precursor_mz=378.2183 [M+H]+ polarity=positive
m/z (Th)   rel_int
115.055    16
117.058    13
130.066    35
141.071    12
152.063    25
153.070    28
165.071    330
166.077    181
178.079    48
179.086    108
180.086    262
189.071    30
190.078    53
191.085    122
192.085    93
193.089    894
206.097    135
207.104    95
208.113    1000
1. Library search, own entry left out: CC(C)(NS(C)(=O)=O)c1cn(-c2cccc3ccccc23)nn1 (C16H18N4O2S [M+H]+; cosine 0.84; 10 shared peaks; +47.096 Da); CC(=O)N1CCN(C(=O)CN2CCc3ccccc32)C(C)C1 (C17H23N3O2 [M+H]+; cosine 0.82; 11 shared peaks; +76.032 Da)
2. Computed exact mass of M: 377.2103
3. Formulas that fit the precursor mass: C15H29ClFN7O (+1.1 ppm), C14H29FN7O2P (+1.6 ppm), C23H27N3O2 (+1.8 ppm); 43 CHNOPSFCl formulas within 10 ppm
4. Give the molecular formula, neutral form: C23H27N3O2
5. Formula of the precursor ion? C23H28N3O2+
6. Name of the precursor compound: N-{1-[2-(4-phenyl-2,3-dihydro-1H-indol-1-yl)acetyl]piperidin-3-yl}acetamide
7. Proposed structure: CC(=O)NC1CCCN(C(=O)CN2CCc3c(-c4ccccc4)cccc32)C1
8. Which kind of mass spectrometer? Bruker timsTOF Pro 2
9. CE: 60 eV
10. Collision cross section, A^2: 195.9
